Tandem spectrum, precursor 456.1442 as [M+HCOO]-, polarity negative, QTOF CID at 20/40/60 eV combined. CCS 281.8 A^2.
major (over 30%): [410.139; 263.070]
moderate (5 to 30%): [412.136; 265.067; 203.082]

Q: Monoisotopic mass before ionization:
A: 411.1462
Q: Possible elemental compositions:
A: C21H22ClN5O2 (-0.5 ppm), C18H25N3O6S (-1.0 ppm), C12H24F3N3O9 (-1.1 ppm), C17H20F3N7S (+1.7 ppm); 152 CHNOPSFCl formulas within 10 ppm
Q: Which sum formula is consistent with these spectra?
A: C21H22ClN5O2
Q: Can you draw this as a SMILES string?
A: Cc1ccc(CNC(=O)NCC(=O)NCc2c(Cl)cccc2-n2ccnc2)cc1
Q: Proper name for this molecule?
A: N-{[2-chloro-6-(1H-imidazol-1-yl)phenyl]methyl}-2-({[(4-methylphenyl)methyl]carbamoyl}amino)acetamide
